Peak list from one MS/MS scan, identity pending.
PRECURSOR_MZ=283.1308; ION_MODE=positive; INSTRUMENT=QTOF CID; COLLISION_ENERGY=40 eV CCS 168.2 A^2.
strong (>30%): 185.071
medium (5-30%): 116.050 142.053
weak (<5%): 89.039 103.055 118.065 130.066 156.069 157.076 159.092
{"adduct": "[M+H]+", "neutral_mass": "282.1229", "precursor_ion": "C14H15N6O+", "fragments": "185.071 C11H9N2O+, 159.092 C10H11N2+, 142.053 C9H6N2+", "formula": "C14H14N6O", "rdbe": "11", "groups": "amide, benzene ring, pyrazole", "smiles": "c1nnc(NC(=O)c2cc(C)n(-c3ccccc3)n2)n1C"}
